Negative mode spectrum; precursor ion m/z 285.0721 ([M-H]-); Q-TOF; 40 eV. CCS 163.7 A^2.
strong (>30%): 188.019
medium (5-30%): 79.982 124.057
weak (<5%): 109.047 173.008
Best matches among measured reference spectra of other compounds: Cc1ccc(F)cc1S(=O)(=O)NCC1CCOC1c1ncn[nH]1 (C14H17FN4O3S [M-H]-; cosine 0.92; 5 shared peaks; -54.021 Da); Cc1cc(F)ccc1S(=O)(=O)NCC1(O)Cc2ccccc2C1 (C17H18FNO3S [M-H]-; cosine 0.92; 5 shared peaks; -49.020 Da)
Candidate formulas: C13H19O3PS (+0.4 ppm), C12H15FN2O3S (+2.2 ppm), C12H18N2O2S2 (-5.6 ppm); 43 CHNOPSFCl formulas within 10 ppm
Which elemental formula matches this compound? C12H15FN2O3S
Which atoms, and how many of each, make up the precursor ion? C12H14FN2O3S-
Resolved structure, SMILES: Cc1cc(S(=O)(=O)NC2CCC(=O)NC2)ccc1F
